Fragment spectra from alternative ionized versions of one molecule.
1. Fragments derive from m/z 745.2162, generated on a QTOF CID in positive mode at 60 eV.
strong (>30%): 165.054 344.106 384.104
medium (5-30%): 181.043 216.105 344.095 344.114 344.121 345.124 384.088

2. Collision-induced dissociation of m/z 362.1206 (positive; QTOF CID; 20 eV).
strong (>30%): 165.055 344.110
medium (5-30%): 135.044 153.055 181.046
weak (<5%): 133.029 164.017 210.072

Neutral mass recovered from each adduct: 361.1135 from 745.2162 as [2M+Na]+, 361.1133 from 362.1206 as [M+H]+.
Which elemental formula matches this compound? C19H17F2NO4
Label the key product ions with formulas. from the [2M+Na]+ precursor, 344.106 C17H17F2NNaO3+; 165.054 C9H9O3+
Any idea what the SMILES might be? N(Cc1ccc(OC)c(C(=O)O)c1)C(=O)C1CC1c1ccc(F)c(F)c1
Name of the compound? 5-({[2-(3,4-difluorophenyl)cyclopropyl]formamido}methyl)-2-methoxybenzoic acid
